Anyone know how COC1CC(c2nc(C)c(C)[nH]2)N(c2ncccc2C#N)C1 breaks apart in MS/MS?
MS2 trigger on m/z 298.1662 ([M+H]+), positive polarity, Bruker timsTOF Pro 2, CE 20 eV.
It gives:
123.092:4 [C7H11N2+];147.092:100 [C9H11N2+];176.082:12 [C9H10N3O+];202.098:11 [C11H12N3O+];266.140:14 [C15H16N5+];298.167:50 [C16H20N5O+]
CCS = 168.5
